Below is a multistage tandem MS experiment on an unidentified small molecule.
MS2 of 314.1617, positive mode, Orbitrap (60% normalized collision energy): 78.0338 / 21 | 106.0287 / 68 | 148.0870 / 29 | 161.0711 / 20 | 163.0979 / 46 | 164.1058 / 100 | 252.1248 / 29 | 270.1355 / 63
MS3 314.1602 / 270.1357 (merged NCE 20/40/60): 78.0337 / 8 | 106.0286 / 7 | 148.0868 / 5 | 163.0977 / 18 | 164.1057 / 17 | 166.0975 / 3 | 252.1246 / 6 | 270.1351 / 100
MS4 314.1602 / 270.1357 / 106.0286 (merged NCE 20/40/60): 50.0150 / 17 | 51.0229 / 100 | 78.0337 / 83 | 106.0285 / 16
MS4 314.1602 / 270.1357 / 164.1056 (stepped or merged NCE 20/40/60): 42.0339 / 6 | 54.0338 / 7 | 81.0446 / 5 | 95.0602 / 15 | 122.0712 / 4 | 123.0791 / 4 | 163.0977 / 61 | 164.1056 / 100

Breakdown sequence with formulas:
C16H20N5O2+, minus C2H4O gives C14H16N5O+, minus C8H12N4 gives C6H4NO+
C16H20N5O2+, minus C2H4O gives C14H16N5O+, minus C6H4NO gives C8H12N4+
{"adduct": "[M+H]+", "formula": "C16H19N5O2", "smiles": "Cc1nc(N2CCOCC2)nc(C)c1NC(=O)c1ccncc1"}
